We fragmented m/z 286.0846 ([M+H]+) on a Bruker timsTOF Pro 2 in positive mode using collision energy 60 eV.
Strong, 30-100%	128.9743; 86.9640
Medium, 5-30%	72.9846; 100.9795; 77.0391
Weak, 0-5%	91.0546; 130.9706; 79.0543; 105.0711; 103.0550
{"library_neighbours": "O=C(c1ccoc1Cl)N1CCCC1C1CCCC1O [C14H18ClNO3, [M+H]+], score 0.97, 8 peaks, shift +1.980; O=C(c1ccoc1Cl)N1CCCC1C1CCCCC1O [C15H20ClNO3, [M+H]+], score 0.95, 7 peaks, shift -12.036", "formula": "C13H16ClNO4", "name": "2-chloro-N-[(1R,3R)-3-hydroxy-7-oxaspiro[3.5]nonan-1-yl]furan-3-carboxamide", "smiles": "c1(C(=O)NC2CC(O)C23CCOCC3)ccoc1Cl"}
